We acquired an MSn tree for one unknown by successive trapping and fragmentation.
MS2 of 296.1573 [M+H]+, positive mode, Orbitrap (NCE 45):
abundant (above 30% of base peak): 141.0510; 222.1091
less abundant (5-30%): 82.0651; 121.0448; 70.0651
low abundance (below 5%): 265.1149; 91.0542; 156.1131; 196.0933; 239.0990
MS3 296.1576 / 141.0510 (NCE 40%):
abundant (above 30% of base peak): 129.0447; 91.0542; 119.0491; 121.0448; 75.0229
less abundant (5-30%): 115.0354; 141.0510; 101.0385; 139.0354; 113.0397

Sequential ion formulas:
C15H20F2N3O+, minus C7H13N3O gives C8H7F2+
formula	C15H19F2N3O
smiles	C12CN(CCc3ccc(F)c(F)c3)CCC1N(C)C(=O)N2
